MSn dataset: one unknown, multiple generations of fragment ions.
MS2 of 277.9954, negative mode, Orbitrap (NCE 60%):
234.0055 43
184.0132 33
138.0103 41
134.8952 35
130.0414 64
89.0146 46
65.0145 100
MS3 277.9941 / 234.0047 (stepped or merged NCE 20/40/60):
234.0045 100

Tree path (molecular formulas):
C9H4ClF3N3O2-, minus CO2 gives C8H4ClF3N3-
{"adduct": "[M-H]-", "formula": "C9H5ClF3N3O2", "smiles": "c1(Cl)c(C(=O)O)nn2c(C(F)(F)F)cc(C)nc12"}
